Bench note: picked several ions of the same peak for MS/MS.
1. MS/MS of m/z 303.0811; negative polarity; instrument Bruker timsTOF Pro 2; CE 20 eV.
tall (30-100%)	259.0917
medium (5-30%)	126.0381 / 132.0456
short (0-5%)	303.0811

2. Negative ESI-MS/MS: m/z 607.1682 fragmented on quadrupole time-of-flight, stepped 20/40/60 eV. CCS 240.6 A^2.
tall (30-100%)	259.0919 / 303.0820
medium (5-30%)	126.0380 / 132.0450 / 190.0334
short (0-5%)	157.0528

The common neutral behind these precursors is 304.0884 from 303.0811 as [M-H]-; 304.0877 from 607.1682 as [2M-H]-.
Neutral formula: C15H16N2O3S
Annotate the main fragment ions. from the [2M-H]- precursor, 259.0919 C14H15N2OS-, 132.0450 C8H6NO-, 126.0380 C6H8NS-
Structure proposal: CC(C)c1ncc(C(=O)Nc2cccc(CC(=O)O)c2)s1
Structure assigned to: 2-{3-[2-(propan-2-yl)-1,3-thiazole-5-amido]phenyl}acetic acid
